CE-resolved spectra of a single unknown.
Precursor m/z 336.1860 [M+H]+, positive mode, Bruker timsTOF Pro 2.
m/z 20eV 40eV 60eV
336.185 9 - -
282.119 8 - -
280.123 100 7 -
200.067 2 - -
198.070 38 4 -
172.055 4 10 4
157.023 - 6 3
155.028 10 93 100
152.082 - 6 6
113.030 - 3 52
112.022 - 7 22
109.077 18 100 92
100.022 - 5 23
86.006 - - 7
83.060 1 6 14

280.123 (C12H18N5OS+) dominates at low energy and 155.028 (C6H7N2OS+) at high energy.
Annotate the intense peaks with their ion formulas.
280.123 C12H18N5OS+; 198.070 C8H12N3OS+; 172.055 C6H10N3OS+; 155.028 C6H7N2OS+; 113.030 C5H7NS+; 112.022 C5H6NS+; 109.077 C6H9N2+; 100.022 C4H6NS+
What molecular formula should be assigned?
C16H25N5OS
Identify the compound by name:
1-[1-(1-tert-butyl-3-methyl-1H-pyrazol-4-yl)ethyl]-3-[(4-methyl-1,3-thiazol-5-yl)methyl]urea
Structure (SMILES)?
Cc1nn(C(C)(C)C)cc1C(C)NC(=O)NCc1scnc1C
